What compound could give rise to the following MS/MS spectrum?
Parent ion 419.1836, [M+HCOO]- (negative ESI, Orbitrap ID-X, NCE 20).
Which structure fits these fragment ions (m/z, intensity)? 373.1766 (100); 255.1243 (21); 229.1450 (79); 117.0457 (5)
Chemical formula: C21H22N6O. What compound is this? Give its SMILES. CN1CCC(NC(=O)Nc2ccc(C#N)cc2)CC1c1nc2ccccc2[nH]1. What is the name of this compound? Glasdegib.
